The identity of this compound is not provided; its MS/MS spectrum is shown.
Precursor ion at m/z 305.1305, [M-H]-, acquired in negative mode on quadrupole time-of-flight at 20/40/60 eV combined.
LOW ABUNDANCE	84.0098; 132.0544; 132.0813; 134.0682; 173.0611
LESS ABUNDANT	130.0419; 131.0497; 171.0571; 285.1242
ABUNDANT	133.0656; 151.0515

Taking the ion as [M-H]-, the neutral mass is 305.1305 + 1.0073 = 306.1378 Da.
10 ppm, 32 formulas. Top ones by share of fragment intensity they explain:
C16H19FN2O3 -0.6 ppm, 100%
C10H20FN6O2P +2.7 ppm, 100%
C9H19FN8OS -2.9 ppm, 98%
C9H16F2N8O2 +4.4 ppm, 100%
C12H15FN8O +8.1 ppm, 98%
The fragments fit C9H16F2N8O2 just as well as C16H19FN2O3, but the true formula is C16H19FN2O3 (-0.6 ppm, RDBE 8).
Annotated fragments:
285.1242 C16H17N2O3-, loss of hydrogen fluoride (FH)
171.0571 C7H8FN2O2-, loss of C9H10O
151.0515 C7H7N2O2-, loss of C9H11FO
133.0656 C9H9O-, loss of C7H9FN2O2
131.0497 C9H7O-, loss of C7H11FN2O2
130.0419 C9H6O-, loss of C7H12FN2O2
Pretty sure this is NC(=O)C1CC(F)CN1C(=O)COc1ccc2c(c1)CCC2 - formula checks out as C16H19FN2O3.
